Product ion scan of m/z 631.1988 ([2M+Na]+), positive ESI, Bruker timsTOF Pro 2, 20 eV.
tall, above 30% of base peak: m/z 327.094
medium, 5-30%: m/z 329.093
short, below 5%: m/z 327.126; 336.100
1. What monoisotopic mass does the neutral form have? 304.1046
2. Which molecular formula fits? C16H17FN2OS
